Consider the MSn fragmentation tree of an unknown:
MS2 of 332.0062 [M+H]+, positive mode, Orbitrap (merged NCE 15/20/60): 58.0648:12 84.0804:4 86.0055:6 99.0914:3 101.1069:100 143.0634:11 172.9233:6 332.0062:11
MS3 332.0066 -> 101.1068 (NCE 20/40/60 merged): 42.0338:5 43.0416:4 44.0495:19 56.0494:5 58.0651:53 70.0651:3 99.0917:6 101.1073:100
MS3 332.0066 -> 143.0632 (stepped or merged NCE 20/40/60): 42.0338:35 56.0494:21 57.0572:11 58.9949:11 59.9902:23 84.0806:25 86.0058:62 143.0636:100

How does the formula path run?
C11H15BrN3O2S+ -(C6H2BrNO2S)-> C5H13N2+
C11H15BrN3O2S+ -(C5H4BrNO2)-> C6H11N2S+
Which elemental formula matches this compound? C11H14BrN3O2S
Enter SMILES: CN1CCN(C(=S)NC(=O)c2ccc(Br)o2)CC1
